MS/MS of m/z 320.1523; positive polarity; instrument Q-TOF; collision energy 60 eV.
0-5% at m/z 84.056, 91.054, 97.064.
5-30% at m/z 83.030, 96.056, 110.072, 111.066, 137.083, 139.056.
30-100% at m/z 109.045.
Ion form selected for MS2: [M+H]+
Informative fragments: 109.045 = fluorobenzyl, 91.054 = benzyl/tropylium
Molecular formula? C15H18FN5O2
Note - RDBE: 9
Annotation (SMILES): COc1ccc(F)cc1CNC(=O)C1Cn2c(C)nnc2CN1
